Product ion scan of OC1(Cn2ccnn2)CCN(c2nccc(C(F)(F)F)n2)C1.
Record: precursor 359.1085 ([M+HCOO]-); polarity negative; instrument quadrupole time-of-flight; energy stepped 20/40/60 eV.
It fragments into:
230.0543:100[C9H7F3N3O-] 313.1045:25[C12H12F3N6O-] 175.0496:23[C7H6F3N2-] 359.1121:11 202.0251:6 187.0655:5 68.0246:5[C2H2N3-] 114.0098:4 202.0611:4 285.0702:3 154.0220:3[C6H2F2N3-] 77.0146:3[C4HN2-]
